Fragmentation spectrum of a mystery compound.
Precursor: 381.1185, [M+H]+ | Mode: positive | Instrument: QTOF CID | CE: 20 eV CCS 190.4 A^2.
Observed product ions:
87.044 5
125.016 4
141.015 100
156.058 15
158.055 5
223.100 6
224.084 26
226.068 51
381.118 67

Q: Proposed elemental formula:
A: C19H19ClF2N2O2
Q: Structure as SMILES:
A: CN(Cc1cccc(Cl)c1)C(=O)CCCNC(=O)c1ccc(F)cc1F
